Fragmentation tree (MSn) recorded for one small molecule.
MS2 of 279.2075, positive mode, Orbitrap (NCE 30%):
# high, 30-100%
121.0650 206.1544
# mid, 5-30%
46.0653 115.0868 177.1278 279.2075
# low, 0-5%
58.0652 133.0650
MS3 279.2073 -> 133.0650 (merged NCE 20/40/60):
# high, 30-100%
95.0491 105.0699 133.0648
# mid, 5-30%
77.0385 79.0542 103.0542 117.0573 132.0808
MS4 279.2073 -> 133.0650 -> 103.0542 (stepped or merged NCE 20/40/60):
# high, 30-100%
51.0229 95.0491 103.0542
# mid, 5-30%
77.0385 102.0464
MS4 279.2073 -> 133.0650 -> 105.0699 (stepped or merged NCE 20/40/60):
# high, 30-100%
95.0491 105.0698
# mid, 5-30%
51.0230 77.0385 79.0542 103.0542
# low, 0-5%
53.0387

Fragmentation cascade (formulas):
C16H27N2O2+ -(C7H18N2O)-> C9H9O+ -(CH2O)-> C8H7+
C16H27N2O2+ -(C7H18N2O)-> C9H9O+ -(CO)-> C8H9+
1. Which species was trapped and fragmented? [M+H]+
2. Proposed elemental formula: C16H26N2O2
3. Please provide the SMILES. CCCCOc1cccc(CCNCC(=O)N(C)C)c1
4. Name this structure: Evenamide
